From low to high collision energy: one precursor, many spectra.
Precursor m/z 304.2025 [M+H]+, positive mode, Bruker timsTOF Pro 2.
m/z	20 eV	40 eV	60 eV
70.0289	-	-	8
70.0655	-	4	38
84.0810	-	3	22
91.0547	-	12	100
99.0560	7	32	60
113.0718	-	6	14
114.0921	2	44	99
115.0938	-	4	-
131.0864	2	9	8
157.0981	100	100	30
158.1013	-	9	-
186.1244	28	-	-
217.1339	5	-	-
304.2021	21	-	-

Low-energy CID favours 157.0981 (C7H13N2O2+), whereas high-energy CID favours 91.0547 (C7H7+).
Base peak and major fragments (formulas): 186.1244 C8H16N3O2+; 157.0981 C7H13N2O2+; 114.0921 C6H12NO+; 113.0718 C5H9N2O+; 99.0560 C4H7N2O+; 91.0547 C7H7+; 84.0810 C5H10N+; 70.0655 C4H8N+. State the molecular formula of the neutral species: C17H25N3O2. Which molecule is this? 3-methyl-N-[2-(morpholin-4-yl)ethyl]-2-phenylazetidine-1-carboxamide. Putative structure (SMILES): CC1CN(C(=O)NCCN2CCOCC2)C1c1ccccc1.
